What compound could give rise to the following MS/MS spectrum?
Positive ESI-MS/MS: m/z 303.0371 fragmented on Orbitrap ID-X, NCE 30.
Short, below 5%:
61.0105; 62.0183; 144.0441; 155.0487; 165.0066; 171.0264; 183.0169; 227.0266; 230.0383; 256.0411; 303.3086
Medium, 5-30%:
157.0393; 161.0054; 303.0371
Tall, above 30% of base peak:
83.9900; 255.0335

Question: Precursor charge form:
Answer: [M+H]+
Question: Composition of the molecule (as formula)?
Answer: C13H10N4OS2
Question: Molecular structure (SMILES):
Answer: CSCc1nnc2sc(-c3cc4ccccc4o3)nn12
Question: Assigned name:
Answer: 6-(1-benzofuran-2-yl)-3-[(methylsulfanyl)methyl][1,2,4]triazolo[3,4-b][1,3,4]thiadiazole
